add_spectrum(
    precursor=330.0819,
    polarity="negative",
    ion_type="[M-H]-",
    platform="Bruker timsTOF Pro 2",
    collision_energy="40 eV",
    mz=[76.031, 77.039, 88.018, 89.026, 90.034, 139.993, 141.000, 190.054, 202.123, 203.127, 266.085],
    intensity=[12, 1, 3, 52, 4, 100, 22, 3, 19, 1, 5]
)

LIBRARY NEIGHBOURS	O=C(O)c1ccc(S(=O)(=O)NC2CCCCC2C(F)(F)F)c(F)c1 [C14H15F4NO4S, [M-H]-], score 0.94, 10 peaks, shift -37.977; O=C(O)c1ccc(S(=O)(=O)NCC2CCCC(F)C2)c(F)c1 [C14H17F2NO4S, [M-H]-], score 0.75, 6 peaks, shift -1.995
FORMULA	C14H18FNO5S
PRECURSOR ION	C14H17FNO5S-
FRAGMENTS	266.085 C13H16NO3S-; 139.993 C6H4O2S-; 76.031 C6H4-
GROUPS	carboxylic acid, sulfonamide, benzene ring, aryl fluoride
SMILES	CC1COCCC1CNS(=O)(=O)c1ccc(C(=O)O)cc1F
